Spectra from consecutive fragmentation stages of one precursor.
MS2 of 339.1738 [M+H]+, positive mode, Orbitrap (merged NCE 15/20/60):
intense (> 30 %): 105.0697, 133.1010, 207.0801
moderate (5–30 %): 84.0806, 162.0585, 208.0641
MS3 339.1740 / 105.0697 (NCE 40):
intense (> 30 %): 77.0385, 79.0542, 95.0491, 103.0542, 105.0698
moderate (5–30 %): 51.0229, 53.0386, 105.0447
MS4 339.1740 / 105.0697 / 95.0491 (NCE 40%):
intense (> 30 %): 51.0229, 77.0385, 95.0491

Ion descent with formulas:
C17H27N2O3S+, minus C9H18N2O3S gives C8H9+
Formula	C17H26N2O3S
Smiles	CCC(NC(=O)C1CCCN(S(C)(=O)=O)C1)c1ccc(C)cc1
